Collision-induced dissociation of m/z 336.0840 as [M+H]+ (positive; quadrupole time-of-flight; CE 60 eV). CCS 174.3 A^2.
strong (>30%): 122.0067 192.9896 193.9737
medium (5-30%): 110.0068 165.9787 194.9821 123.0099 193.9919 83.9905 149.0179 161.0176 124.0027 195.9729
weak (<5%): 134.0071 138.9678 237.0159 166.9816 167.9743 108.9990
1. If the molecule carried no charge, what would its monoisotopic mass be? 335.0762
2. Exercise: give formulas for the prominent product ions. 194.9821 C8H5NOS2+, 193.9737 C8H4NOS2+, 192.9896 C8H5N2S2+, 165.9787 C7H4NS2+, 83.9905 C3H2NS+
3. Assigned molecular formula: C15H17N3O2S2
4. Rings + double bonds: 9
5. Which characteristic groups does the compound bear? amide; lactam; piperazine; thiophene; thiazole
6. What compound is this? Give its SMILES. C(=O)(c1csc(-c2cccs2)n1)N1CCNC(=O)C1C(C)C
7. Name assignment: 3-(propan-2-yl)-4-[2-(thiophen-2-yl)-1,3-thiazole-4-carbonyl]piperazin-2-one
